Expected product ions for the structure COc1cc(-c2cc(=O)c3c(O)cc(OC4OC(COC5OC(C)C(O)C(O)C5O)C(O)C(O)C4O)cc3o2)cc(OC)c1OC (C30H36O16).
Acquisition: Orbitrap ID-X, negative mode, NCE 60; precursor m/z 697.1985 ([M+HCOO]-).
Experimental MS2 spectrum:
270.0155 (3, C14H6O6-), 282.0517 (5, C16H10O5-), 285.0387 (28, C15H9O6-), 299.0541 (6, C16H11O6-), 313.0333 (100, C16H9O7-), 327.0488 (10, C17H11O7-), 328.0565 (29, C17H12O7-), 343.0796 (6, C18H15O7-)
